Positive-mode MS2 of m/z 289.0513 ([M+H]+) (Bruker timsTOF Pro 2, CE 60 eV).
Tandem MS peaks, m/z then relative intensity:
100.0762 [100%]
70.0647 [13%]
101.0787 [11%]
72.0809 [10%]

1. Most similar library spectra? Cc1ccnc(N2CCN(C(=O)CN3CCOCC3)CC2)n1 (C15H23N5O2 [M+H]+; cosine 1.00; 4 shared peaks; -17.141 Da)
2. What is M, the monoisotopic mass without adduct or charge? 288.0432
3. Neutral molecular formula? C12H14Cl2N2O2
4. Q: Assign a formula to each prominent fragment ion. 100.0762 C5H10NO+; 72.0809 C4H10N+; 70.0647 C4H8N+
5. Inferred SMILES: O=C(CN1CCOCC1)Nc1cc(Cl)ccc1Cl
